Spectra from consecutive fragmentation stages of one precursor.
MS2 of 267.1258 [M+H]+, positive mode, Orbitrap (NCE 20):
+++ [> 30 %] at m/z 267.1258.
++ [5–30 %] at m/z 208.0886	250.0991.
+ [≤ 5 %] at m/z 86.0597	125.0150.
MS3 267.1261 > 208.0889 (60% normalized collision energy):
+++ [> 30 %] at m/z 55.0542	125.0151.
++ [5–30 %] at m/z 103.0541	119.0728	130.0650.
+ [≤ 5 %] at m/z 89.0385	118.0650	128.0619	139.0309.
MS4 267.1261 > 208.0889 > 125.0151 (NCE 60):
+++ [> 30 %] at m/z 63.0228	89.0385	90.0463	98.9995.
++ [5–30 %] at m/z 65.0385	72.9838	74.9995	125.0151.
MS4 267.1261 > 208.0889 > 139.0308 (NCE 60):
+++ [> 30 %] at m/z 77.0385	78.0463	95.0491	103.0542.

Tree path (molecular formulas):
C14H20ClN2O+ -(C2H5NO)-> C12H15ClN+ -(C5H9N)-> C7H6Cl+
C14H20ClN2O+ -(C2H5NO)-> C12H15ClN+ -(C4H7N)-> C8H8Cl+
Formula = C14H19ClN2O
Smiles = CC(=O)NC1CCNC(Cc2ccc(Cl)cc2)C1
